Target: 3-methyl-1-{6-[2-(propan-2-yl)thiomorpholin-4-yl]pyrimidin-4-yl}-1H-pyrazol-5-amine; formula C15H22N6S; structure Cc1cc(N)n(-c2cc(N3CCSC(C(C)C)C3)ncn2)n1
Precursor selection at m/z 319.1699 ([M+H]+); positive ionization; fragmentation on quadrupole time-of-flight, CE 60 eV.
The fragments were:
Large: [203.105 [C9H11N6+]; 135.067]
Medium: [95.048 [C4H5N3+]; 123.067; 147.067; 108.056 [C5H6N3+]; 122.059; 149.081; 139.033; 162.080; 98.072 [C4H8N3+]; 148.073; 121.055; 93.045; 81.045 [C4H5N2+]; 175.090]
